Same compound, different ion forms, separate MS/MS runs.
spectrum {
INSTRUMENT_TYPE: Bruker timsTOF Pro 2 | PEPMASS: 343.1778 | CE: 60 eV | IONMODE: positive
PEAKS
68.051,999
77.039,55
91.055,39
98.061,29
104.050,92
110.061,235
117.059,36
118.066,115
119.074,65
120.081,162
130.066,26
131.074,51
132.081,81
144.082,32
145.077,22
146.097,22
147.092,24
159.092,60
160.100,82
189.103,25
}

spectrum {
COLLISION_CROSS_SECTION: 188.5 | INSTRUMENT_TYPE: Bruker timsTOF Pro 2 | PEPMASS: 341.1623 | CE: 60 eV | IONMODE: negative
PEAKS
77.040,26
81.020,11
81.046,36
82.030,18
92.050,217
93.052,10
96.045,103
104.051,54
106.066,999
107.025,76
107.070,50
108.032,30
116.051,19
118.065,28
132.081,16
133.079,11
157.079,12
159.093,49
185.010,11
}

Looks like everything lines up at 342.1705 from 343.1778 as [M+H]+, 342.1696 from 341.1623 as [M-H]- neutral.
1. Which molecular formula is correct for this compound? C18H22N4O3
2. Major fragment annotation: from the [M+H]+ precursor, 120.081 C8H10N+; 118.066 C8H8N+; 110.061 C6H8NO+; 104.050 C7H6N+; 68.051 C4H6N+
3. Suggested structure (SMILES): Cc1noc(C)c1CNC(=O)C(=O)N1CCN(c2ccccc2)CC1
4. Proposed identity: N-[(3,5-dimethyl-1,2-oxazol-4-yl)methyl]-2-oxo-2-(4-phenylpiperazin-1-yl)acetamide
